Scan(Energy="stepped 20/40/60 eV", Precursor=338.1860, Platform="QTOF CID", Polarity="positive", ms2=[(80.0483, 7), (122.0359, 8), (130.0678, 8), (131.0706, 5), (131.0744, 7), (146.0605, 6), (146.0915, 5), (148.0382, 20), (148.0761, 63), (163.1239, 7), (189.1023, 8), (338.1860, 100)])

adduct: [M+H]+
formula: C20H23N3O2
groups: amide; pyridine; pyrrolidine
smiles: O=C(C1CCOC1c1ccncc1)N1CCC(Cc2ccncc2)C1
